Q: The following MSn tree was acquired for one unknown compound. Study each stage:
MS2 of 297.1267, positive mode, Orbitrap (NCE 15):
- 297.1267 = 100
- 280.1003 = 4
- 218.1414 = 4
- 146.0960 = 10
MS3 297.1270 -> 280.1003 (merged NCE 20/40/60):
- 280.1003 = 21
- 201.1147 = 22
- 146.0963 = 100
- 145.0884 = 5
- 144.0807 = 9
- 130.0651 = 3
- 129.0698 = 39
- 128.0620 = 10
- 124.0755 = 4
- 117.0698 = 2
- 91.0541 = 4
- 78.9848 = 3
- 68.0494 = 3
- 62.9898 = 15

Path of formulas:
C14H21N2O3S+ -(H3N)-> C14H18NO3S+
- Determine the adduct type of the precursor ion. [M+H]+
- Molecular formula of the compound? C14H20N2O3S
- Translate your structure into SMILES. S(C)(=O)(=O)C(C)C(=O)N1CC(N)C(c2ccccc2)C1
